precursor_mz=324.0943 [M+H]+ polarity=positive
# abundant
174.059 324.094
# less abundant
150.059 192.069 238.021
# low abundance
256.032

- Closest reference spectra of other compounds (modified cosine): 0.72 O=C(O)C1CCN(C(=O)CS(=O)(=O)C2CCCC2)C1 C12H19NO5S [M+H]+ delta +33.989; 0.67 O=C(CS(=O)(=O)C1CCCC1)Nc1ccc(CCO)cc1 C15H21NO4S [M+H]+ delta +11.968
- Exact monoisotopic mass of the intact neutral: 323.0861
- Formula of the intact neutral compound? C12H21NO5S2
- Interpreted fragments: 238.021 C7H12NO4S2+, 192.069 C7H14NO3S+, 174.059 C7H12NO2S+, 150.059 C5H12NO2S+
- Detected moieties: amide; sulfone; pyrrolidine
- Give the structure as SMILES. CS(=O)(=O)C1CCN(C(=O)CS(=O)(=O)C2CCCC2)C1
- Instrument: Bruker timsTOF Pro 2
- Collision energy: 20 eV
- CCS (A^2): 169.8
